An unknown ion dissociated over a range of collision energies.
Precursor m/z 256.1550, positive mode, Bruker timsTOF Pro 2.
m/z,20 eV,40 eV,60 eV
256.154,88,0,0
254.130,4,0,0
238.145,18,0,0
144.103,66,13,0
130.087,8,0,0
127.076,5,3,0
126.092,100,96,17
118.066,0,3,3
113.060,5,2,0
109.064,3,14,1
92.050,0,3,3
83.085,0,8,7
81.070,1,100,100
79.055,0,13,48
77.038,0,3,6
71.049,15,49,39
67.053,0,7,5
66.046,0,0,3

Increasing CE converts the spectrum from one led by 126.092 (C7H12NO+) to one led by 81.070 (C6H9+).
Question: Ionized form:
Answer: [M+H]+
Question: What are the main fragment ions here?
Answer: 238.145 C13H20NO3+, 144.103 C7H14NO2+, 126.092 C7H12NO+, 109.064 C7H9O+, 81.070 C6H9+, 79.055 C6H7+, 71.049 C4H7O+
Question: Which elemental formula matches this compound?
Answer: C13H21NO4
Question: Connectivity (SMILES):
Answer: C1CC(NC(=O)CC2CCCO2)CCC1C(=O)O
Question: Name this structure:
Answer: 4-{2-[(2R)-oxolan-2-yl]acetamido}cyclohexane-1-carboxylic acid
